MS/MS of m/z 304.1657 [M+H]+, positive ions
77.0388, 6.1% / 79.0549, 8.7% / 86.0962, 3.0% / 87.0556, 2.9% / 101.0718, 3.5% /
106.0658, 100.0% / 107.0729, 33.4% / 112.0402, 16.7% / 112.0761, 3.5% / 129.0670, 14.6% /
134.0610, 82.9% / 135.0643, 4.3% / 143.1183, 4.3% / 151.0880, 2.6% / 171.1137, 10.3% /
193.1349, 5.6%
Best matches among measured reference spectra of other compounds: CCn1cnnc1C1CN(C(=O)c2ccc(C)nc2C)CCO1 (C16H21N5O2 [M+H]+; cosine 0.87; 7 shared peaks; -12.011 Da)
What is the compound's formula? C16H21N3O3
Precursor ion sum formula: C16H22N3O3+
Substructures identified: amide, imide, pyridine
Assigned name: N-(1-methyl-2,5-dioxopyrrolidin-3-yl)-2-(6-methylpyridin-3-yl)-N-propylacetamide
Canonical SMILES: CCCN(C(=O)Cc1ccc(C)nc1)C1CC(=O)N(C)C1=O
MS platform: Bruker timsTOF Pro 2
Collision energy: 40 eV
CCS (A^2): 175.5
